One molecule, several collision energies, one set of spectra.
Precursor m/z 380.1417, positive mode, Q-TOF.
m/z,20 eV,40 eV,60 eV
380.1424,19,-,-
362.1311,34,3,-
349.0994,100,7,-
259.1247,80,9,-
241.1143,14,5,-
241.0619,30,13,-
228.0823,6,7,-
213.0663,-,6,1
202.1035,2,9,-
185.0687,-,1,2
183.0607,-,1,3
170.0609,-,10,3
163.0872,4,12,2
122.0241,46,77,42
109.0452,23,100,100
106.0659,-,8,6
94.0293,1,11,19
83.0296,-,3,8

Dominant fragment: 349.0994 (C20H14FN2O3+) at low energy, 109.0452 (C7H6F+) at high energy.
Q: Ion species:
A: [M+H]+
Q: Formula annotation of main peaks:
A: 362.1311 C21H17FN3O2+, 349.0994 C20H14FN2O3+, 241.0619 C13H9N2O3+, 122.0241 C6H4NO2+, 109.0452 C7H6F+, 94.0293 C5H4NO+
Q: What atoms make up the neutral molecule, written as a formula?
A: C21H18FN3O3
Q: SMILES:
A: C(=O)(Nc1cccc(C(=O)NC)c1)c1cccnc1OCc1ccccc1F
